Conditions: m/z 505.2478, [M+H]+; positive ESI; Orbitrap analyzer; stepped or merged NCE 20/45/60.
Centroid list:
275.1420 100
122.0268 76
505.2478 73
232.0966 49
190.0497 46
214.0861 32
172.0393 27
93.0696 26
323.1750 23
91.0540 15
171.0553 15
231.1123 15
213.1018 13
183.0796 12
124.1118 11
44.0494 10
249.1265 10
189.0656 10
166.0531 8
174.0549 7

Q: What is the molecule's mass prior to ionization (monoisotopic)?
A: 504.2406
Q: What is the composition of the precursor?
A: C25H37N4O5S+
Q: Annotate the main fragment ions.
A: 275.1420 C12H23N2O3S+, 214.0861 C13H12NO2+, 122.0268 C3H8NO2S+
Q: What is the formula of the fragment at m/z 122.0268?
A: C3H8NO2S+
Q: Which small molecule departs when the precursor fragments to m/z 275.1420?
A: C13H14N2O2
Q: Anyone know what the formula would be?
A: C25H36N4O5S
Q: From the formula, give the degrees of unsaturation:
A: 10
Q: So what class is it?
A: Organoheterocyclic compounds > Quinolines and derivatives
Q: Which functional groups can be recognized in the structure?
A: amide, alcohol, tertiary amine, sulfonamide, benzene ring, pyridine, piperidine
Q: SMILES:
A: CC(C)n1c(=O)c(C(=O)NC2CC3CCC(C2)N3CC(O)CN(C)S(C)(=O)=O)cc2ccccc21
Q: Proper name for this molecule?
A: Velusetrag
